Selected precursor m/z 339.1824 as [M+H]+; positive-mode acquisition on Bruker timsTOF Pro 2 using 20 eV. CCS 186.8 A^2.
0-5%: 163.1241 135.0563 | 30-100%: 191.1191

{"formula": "C19H22N4O2", "precursor_ion": "C19H23N4O2+", "smiles": "CC(C)Cn1ncc(C(=O)NCc2nc3ccccc3o2)c1C1CC1"}
